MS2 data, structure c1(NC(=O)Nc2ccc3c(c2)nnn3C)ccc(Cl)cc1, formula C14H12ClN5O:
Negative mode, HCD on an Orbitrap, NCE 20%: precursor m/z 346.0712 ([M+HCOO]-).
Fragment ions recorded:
126.0111: 100 [C6H5ClN-]
147.0672: 17 [C7H7N4-]
300.0657: 59 [C14H11ClN5O-]
